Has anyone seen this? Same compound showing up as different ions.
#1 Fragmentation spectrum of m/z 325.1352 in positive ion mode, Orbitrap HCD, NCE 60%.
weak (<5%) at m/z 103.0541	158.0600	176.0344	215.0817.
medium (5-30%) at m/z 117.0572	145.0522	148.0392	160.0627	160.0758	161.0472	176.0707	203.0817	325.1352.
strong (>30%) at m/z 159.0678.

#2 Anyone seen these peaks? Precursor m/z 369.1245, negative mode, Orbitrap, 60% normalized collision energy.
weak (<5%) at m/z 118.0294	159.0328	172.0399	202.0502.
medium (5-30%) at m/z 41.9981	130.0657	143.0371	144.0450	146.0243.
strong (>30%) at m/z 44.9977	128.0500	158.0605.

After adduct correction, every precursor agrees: 324.1279 from 325.1352 as [M+H]+; 324.1263 from 369.1245 as [M+HCOO]-.
{"formula": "C19H17FN2O2", "fragments": "from the [M+H]+ precursor, 203.0817 C11H11N2O2+, 160.0758 C10H10NO+, 159.0678 C10H9NO+, 145.0522 C9H7NO+, 117.0572 C8H7N+", "smiles": "COc1ccc2nccc(C(=O)NCCc3ccc(F)cc3)c2c1", "name": "N-[2-(4-fluorophenyl)ethyl]-6-methoxyquinoline-4-carboxamide"}
